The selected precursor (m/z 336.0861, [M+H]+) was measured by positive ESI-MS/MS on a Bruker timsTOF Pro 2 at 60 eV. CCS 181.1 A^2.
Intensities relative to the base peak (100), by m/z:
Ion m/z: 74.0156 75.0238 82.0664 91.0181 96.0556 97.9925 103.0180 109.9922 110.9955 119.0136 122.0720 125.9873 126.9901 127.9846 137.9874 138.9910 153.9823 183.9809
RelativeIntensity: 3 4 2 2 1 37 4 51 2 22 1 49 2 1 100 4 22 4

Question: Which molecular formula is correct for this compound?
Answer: C14H14ClN5O3
Question: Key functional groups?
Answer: amide; nitro; benzene ring; piperidine; aryl chloride
Question: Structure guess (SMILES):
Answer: O=C(c1ccc([N+](=O)[O-])c(Cl)c1)N1CCC(c2nnc[nH]2)CC1
